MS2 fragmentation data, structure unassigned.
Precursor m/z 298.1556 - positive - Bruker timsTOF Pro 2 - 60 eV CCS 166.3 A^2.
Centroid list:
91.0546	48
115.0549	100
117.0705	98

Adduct [M+H]+ -> M = 298.1556 - 1.0073 = 297.1483 Da
formula_candidates=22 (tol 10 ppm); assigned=C17H19N3O2; error=+2.0 ppm; rdbe=10
Given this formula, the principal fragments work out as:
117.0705 C9H9+, loss of C8H11N3O2
115.0549 C9H7+, loss of C8H13N3O2
91.0546 C7H7+, loss of C10H13N3O2; benzyl/tropylium
Fragment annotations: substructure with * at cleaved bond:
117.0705 *C1Cc2ccccc2C1
115.0549 *C1Cc2ccccc2C1
Verdict: O=C(NC1CC(O)C1n1cccn1)C1Cc2ccccc2C1 (formula C17H19N3O2).
